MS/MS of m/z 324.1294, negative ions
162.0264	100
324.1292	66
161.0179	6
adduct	[M-H]-
neutral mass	325.1361
candidate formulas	C17H19N5S (+1.7 ppm), C9H20F5N5S (+2.2 ppm), C16H23NO4S (+5.8 ppm), C10H20FN5O6 (-9.5 ppm); 37 CHNOPSFCl formulas within 10 ppm
formula	C17H19N5S
precursor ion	C17H18N5S-
fragments	162.0264 C8H6N2S-; 161.0179 C8H5N2S-
smiles	[nH]1c(SCc2nnc(C3CC3)n2C2CC2)nc2cc(C)ccc12
instrument	Bruker timsTOF Pro 2
collision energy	20/40/60 eV combined
ccs	180.4
